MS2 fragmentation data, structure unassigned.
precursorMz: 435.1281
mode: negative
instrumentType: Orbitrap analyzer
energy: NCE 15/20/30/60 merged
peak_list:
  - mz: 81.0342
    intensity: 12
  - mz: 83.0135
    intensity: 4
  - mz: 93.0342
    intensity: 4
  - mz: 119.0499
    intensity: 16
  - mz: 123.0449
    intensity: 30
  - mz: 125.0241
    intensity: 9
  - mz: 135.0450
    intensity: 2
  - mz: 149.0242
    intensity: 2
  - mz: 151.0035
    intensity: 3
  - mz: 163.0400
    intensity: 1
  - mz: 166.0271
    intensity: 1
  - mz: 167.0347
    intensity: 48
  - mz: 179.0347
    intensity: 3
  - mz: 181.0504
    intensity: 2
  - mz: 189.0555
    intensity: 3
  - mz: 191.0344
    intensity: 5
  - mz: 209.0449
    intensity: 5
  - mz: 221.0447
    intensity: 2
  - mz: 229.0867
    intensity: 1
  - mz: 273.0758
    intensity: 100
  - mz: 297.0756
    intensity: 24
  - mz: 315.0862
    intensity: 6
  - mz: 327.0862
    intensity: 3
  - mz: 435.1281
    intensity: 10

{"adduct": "[M-H]-", "precursor_ion": "C21H23O10-", "formula": "C21H24O10", "class": "Flavonoids / Flavonoid glycosides", "groups": "ketone; phenol; alcohol; glycoside; benzene ring", "smiles": "O=C(CCc1ccc(O)cc1)c1c(O)cc(OC2OC(CO)C(O)C(O)C2O)cc1O", "name": "Trilobatin"}
